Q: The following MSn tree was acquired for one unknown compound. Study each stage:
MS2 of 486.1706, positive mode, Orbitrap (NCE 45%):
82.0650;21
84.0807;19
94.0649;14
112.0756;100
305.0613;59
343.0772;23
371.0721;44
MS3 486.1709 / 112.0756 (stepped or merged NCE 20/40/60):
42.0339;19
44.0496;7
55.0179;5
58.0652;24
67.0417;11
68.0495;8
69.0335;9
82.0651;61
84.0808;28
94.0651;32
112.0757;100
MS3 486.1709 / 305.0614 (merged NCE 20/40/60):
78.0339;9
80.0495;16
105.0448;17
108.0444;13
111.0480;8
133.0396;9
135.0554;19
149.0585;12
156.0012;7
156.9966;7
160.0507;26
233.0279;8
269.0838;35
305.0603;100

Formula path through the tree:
C24H26ClFN5O3+, minus C18H16ClFN4O2 gives C6H10NO+
ADDUCT	[M+H]+
FORMULA	C24H25ClFN5O3
SMILES	CN(C)CC=CC(=O)Nc1cc2c(Nc3ccc(F)c(Cl)c3)ncnc2cc1OC1CCOC1
NAME	Afatinib
